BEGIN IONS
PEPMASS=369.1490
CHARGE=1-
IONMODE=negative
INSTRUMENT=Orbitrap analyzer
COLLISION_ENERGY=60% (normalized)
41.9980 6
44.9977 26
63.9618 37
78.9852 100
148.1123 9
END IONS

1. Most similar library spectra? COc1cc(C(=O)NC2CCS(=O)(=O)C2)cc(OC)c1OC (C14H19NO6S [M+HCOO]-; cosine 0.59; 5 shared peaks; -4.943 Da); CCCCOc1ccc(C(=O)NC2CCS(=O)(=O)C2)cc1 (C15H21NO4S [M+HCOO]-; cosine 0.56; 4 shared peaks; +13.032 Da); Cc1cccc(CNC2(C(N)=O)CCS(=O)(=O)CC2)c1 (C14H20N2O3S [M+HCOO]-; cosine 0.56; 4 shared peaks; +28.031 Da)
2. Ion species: [M+HCOO]-
3. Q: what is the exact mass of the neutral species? 324.1508
4. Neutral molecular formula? C16H24N2O3S
5. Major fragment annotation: 78.9852 CH3O2S-, 63.9618 O2S-, 41.9980 CNO-
6. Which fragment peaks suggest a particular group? 41.9980 = cyanate
7. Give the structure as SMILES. CC(C)(C)c1ccc(NC(=O)N2CCC(S(C)(=O)=O)C2)cc1
